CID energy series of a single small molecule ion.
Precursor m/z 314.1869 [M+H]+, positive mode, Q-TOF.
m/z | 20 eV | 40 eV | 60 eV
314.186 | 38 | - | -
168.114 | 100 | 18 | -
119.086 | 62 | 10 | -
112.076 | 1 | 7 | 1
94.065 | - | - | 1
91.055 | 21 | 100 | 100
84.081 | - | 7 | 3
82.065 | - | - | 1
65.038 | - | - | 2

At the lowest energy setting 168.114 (C8H14N3O+) is the base peak; at the highest, 91.055 (C7H7+) is.
Key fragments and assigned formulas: 168.114 C8H14N3O+, 119.086 C9H11+, 91.055 C7H7+. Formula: C18H23N3O2. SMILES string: n1c(C)noc1C1CCN(C(=O)C(CC)c2ccccc2)CC1.
